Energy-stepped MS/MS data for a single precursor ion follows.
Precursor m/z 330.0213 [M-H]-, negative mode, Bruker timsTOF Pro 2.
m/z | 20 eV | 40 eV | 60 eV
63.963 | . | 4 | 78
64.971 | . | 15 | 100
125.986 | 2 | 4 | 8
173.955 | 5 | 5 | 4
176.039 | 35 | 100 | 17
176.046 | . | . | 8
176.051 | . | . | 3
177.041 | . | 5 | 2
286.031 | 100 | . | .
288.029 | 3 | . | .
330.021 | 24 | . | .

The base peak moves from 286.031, C12H13ClNO3S-, at the lowest energy to 64.971, HO2S-, at the highest.
Fragments: 286.031 C12H13ClNO3S-, 176.039 C6H10NO3S-, 64.971 HO2S-, 63.963 O2S-
Formula: C13H14ClNO5S
Smiles: O=C(O)c1cc(Cl)cc(S(=O)(=O)N2CC3COCC3C2)c1
